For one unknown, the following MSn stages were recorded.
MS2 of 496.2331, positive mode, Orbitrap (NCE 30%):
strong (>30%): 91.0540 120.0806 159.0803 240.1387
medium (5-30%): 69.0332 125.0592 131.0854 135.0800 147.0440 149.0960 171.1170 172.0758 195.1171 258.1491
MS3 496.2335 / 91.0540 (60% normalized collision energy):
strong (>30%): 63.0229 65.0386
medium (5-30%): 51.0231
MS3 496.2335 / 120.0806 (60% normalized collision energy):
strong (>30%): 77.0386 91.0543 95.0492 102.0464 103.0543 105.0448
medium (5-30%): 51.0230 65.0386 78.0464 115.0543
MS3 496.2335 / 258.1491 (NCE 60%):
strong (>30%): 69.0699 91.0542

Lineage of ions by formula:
C28H34NO7+, minus C21H27NO7 gives C7H7+
C28H34NO7+, minus C20H24O7 gives C8H10N+
1. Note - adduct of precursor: [M+H]+
2. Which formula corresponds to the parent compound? C28H33NO7
3. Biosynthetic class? Alkaloids > Pseudoalkaloids
4. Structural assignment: CC1CC=CC2C3OC3(C)C(C)C3C(Cc4ccccc4)NC(=O)C23OC(=O)OC=CC(C)(O)C1=O
5. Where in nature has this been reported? Mariannaea elegans, Aspergillus flavipes, among others
